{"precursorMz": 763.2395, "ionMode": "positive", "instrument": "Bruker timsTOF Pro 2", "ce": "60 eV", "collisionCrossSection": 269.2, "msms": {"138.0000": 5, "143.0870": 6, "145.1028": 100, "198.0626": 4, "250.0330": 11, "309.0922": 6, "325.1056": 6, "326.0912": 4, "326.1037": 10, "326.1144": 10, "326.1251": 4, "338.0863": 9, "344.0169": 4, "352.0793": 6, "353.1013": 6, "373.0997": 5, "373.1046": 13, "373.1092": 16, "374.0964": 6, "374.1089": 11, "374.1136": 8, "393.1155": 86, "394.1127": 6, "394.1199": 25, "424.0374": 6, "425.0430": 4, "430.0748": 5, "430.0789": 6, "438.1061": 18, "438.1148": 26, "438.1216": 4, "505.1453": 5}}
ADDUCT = [2M+Na]+
FORMULA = C19H16F2N4O2
RDBE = 13
GROUPS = amide, aniline nitrogen, benzene ring, pyrimidine
NAME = N-[4-(difluoromethoxy)-3-methylphenyl]-3-[(pyrimidin-2-yl)amino]benzamide
SMILES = Cc1cc(NC(=O)c2cccc(Nc3ncccn3)c2)ccc1OC(F)F
